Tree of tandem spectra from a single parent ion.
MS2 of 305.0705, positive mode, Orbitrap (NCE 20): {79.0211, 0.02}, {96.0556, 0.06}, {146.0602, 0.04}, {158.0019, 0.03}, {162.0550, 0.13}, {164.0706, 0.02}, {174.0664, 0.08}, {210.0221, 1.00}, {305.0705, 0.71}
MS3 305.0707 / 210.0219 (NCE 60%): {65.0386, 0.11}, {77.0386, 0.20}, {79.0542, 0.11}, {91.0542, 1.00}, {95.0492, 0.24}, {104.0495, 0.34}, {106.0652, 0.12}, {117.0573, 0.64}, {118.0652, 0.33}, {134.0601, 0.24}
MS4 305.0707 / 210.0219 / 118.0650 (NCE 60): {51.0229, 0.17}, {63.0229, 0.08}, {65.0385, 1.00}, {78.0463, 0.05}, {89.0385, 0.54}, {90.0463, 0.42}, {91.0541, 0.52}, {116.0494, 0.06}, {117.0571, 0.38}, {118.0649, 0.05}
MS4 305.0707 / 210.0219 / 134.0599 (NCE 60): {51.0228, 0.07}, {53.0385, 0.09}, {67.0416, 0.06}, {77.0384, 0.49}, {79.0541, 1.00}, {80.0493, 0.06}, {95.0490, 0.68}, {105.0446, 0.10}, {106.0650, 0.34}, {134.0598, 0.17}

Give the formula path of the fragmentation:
C13H13N4O3S+, minus C4H5N3 gives C9H8NO3S+, minus CO3S gives C8H8N+
C13H13N4O3S+, minus C4H5N3 gives C9H8NO3S+, minus CO2S gives C8H8NO+
adduct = [M+H]+
formula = C13H12N4O3S
smiles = O=C1CCc2cc(S(=O)(=O)Nc3cccnn3)ccc2N1
